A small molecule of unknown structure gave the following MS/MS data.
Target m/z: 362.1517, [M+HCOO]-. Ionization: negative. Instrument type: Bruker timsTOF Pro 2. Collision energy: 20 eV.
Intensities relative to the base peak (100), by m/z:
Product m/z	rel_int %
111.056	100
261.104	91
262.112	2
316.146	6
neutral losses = CH2O2 (formic acid from the adduct) to 316.146
formula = C17H20FN3O2
smiles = C#CCNC(=O)CNC(=O)NCC1(c2ccc(F)cc2)CCC1
